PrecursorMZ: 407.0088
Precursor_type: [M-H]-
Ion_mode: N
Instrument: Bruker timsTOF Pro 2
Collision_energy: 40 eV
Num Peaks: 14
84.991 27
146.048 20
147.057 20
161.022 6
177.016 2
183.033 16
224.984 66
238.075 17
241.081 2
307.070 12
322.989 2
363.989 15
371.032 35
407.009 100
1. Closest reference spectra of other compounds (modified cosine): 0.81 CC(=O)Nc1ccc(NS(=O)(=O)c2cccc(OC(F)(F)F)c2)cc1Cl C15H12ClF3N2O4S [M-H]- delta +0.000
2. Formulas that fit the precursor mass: C15H12ClF3N2O4S (+0.6 ppm), C11H11ClFN6O6P (+2.6 ppm), C13H10Cl2N10S (-6.6 ppm), C11H16ClF2N2O6PS (+9.2 ppm); 293 CHNOPSFCl formulas within 10 ppm
3. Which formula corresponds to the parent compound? C15H12ClF3N2O4S
4. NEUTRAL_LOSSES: ClH (hydrogen chloride) to 371.032
5. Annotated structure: c1cc(NC(C)=O)c(Cl)cc1NS(=O)(=O)c1ccc(OC(F)(F)F)cc1
